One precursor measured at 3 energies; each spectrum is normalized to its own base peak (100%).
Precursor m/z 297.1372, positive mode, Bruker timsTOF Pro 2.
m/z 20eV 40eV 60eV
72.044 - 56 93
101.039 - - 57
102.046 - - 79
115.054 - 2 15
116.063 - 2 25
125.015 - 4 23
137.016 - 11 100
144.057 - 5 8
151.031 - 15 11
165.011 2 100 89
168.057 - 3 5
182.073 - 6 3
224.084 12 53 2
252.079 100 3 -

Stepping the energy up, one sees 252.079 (C13H15ClNO2+) lose its lead to 137.016 (C8H6Cl+).
ADDUCT	[M+H]+
FORMULA	C15H21ClN2O2
SMILES	CN(C)C(=O)CC(CC(=O)N(C)C)c1ccc(Cl)cc1
